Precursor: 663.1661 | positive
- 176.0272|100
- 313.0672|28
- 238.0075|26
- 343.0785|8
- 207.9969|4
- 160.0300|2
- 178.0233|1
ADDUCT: [2M+Na]+
FORMULA: C17H17FO3S
PRECURSOR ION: C34H34F2NaO6S2+
SMILES: Cc1ccc(CS(=O)Cc2cc(F)cc3c2OCOC3)cc1
INSTRUMENT: Bruker timsTOF Pro 2
COLLISION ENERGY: 60 eV
CCS: 238.1
